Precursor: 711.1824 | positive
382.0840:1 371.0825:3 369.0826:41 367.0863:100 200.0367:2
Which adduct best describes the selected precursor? [2M+Na]+
State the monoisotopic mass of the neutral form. 344.0961
Which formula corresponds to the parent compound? C15H21ClN2O3S
Enter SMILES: CC(CCS(C)(=O)=O)NC(=O)NC1CCc2c(Cl)cccc21
Identify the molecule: 1-(4-chloro-2,3-dihydro-1H-inden-1-yl)-3-(4-methanesulfonylbutan-2-yl)urea
Instrument: Bruker timsTOF Pro 2
CE: 20/40/60 eV combined
CCS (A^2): 255.8
